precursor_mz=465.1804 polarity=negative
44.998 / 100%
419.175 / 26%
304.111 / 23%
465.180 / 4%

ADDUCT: [M+HCOO]-
NEUTRAL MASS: 420.1831
FORMULA: C20H28N4O4S
FRAGMENTS: 419.175 C20H27N4O4S-; 304.111 C15H18N3O2S-
RDBE: 9
SMILES: COCCCNC(=O)NC1CCN(C2=NS(=O)(=O)C(c3ccccc3)=C2C)CC1
NAME: 1-(3-METHOXYPROPYL)-3-[1-(4-METHYL-1,1-DIOXIDO-5-PHENYL-3-ISOTHIAZOLYL)-4-PIPERIDINYL]UREA
INSTRUMENT: Orbitrap ID-X
COLLISION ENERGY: 20% (normalized)
